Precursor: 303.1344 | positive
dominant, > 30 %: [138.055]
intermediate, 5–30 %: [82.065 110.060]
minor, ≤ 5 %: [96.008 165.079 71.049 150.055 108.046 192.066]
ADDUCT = [M+H]+
FORMULA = C16H18N2O4
PRECURSOR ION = C16H19N2O4+
SMILES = COc1ccc2c(c1)N(C(=O)c1ncoc1C(C)C)CCO2
INSTRUMENT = Bruker timsTOF Pro 2
COLLISION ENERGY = 40 eV
CCS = 163.2
